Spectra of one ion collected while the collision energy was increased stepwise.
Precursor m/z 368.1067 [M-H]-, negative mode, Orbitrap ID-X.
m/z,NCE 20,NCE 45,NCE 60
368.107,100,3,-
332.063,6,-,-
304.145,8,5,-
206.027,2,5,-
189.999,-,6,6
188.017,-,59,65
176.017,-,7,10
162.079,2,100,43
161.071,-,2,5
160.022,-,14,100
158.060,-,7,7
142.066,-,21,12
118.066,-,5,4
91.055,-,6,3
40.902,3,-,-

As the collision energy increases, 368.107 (C19H18N3O3S-) gives way to 160.022 (C9H6NS-) as the dominant ion.
fragments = 188.017 C10H6NOS-; 176.017 C9H6NOS-; 162.079 C9H10N2O-; 160.022 C9H6NS-
formula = C19H19N3O3S
smiles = CNC(=O)Cc1ccc(NS(=O)(=O)c2c(C)ccc3cccnc23)cc1
